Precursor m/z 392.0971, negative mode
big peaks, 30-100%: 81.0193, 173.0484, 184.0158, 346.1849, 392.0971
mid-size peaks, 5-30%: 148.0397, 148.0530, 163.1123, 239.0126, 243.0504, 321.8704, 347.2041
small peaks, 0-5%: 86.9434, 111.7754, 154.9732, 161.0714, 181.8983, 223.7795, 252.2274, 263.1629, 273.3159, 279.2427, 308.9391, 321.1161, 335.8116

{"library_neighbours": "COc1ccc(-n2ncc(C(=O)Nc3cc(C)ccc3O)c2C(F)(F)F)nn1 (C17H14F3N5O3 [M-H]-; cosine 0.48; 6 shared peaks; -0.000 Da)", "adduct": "[M-H]-", "formula": "C17H14F3N5O3", "smiles": "COc1ccc(-n2ncc(C(=O)Nc3ccc(O)c(C)c3)c2C(F)(F)F)nn1", "instrument": "Bruker timsTOF Pro 2", "collision_energy": "stepped 20/40/60 eV", "ccs": "188.9"}
